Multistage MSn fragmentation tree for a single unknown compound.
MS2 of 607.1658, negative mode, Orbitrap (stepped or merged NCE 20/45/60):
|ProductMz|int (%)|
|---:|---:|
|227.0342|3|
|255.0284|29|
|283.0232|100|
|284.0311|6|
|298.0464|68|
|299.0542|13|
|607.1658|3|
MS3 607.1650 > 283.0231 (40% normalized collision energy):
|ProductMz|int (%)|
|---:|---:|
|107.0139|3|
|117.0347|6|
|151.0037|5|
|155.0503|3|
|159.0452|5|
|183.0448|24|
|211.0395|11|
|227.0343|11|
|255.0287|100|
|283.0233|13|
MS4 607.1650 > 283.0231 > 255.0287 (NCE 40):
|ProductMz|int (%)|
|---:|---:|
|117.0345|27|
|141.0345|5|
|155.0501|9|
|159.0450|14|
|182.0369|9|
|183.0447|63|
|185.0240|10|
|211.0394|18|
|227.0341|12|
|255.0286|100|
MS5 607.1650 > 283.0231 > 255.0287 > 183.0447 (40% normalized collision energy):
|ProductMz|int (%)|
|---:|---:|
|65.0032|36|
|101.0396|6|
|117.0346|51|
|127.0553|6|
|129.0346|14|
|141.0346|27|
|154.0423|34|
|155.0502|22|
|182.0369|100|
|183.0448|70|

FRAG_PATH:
C28H31O15- -(C13H24O9)-> C15H7O6- -(CO)-> C14H7O5-
1. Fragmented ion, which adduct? [M-H]-
2. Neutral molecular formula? C28H32O15
3. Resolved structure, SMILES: COc1ccc(-c2oc3cc(OC4OC(C)C(O)C(O)C4O)cc(O)c3c(=O)c2OC2OC(CO)C(O)C(O)C2O)cc1
